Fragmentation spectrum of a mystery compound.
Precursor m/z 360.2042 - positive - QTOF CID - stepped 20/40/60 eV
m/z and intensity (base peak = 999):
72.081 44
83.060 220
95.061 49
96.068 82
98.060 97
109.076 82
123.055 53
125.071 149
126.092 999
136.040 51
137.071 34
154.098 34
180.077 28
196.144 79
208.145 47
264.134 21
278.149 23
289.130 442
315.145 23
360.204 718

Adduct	[M+H]+
Formula	C18H25N5O3
Smiles	C1CC1c1nocc1C(=O)NCC1OCCN(CC)C1c1cncn1C
